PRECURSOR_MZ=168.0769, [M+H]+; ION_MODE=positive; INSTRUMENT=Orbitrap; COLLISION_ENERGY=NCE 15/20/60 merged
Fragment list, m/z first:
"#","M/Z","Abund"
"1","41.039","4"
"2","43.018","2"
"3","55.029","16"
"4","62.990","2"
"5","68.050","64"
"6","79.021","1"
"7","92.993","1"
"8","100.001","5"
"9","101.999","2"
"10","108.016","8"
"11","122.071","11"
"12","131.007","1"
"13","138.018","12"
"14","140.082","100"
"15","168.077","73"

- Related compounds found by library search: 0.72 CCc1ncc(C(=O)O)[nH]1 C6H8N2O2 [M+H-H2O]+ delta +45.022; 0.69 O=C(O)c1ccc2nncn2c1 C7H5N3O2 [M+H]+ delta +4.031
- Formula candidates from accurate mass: C7H9N3O2 (+0.9 ppm)
- Elemental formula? C7H9N3O2
- Parent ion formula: C7H10N3O2+
- Give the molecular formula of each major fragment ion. 140.082 C6H10N3O+, 122.071 C6H8N3+, 41.039 C3H5+
- Annotated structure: O=C(O)Cc1nc(C2CC2)n[nH]1
